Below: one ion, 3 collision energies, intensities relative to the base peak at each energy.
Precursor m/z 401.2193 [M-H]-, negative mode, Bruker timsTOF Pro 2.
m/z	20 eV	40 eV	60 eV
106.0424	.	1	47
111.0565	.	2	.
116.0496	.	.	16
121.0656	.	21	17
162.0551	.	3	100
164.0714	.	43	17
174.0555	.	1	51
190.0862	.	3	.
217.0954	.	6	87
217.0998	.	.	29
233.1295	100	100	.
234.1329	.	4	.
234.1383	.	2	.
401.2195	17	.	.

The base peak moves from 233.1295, C13H17N2O2-, at the lowest energy to 162.0551, C9H8NO2-, at the highest.
Formula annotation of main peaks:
233.1295 C13H17N2O2-; 217.0998 C12H13N2O2-; 174.0555 C10H8NO2-; 164.0714 C9H10NO2-; 162.0551 C9H8NO2-; 121.0656 C8H9O-; 116.0496 C8H6N-; 106.0424 C5H4N3-
Which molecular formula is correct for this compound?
C21H30N4O4
Proposed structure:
CCCN1CC(NC(=O)N2CCN(C(=O)c3ccc(C)c(OC)c3)CC2)CC1=O
